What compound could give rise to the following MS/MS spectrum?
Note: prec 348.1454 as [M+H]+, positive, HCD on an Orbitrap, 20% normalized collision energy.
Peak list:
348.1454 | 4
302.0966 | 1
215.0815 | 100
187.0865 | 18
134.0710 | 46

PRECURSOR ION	C19H18N5O2+
FORMULA	C19H17N5O2
SMILES	CCC(C(=O)Nc1nc2ccccc2[nH]1)n1cnc2ccccc2c1=O
